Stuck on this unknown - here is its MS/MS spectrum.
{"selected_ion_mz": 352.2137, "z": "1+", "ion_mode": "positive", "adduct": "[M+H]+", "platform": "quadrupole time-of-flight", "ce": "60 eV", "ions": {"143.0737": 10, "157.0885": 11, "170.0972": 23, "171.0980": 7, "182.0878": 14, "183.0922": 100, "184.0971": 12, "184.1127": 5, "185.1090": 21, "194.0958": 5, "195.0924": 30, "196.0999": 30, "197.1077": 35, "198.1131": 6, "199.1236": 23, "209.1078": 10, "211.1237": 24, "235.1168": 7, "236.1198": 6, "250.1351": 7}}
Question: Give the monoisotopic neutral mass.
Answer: 351.2059
Question: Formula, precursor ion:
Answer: C20H26N5O+
Question: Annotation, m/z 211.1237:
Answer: C14H15N2+
Question: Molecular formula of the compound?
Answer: C20H25N5O
Question: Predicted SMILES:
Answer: CCc1c(C)nc2ccccc2c1N1CC(OC)C(c2cn(C)nn2)C1
